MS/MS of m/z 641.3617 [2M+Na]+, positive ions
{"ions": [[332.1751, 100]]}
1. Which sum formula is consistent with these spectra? C16H24FN3O2
2. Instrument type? Bruker timsTOF Pro 2
3. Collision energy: 20 eV
4. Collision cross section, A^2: 252.4
